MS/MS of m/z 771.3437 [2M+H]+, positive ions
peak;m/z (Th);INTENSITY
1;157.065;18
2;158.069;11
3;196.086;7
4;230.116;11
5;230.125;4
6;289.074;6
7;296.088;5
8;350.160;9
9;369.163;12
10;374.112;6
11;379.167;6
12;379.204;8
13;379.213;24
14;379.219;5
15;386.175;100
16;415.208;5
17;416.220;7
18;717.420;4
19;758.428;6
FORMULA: C25H23NO3
SMILES: O=C(O)C(CNC(=O)C1C2Cc3ccccc3C21)Cc1ccc2ccccc2c1
INSTRUMENT: Bruker timsTOF Pro 2
COLLISION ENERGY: 20/40/60 eV combined
CCS: 263.1
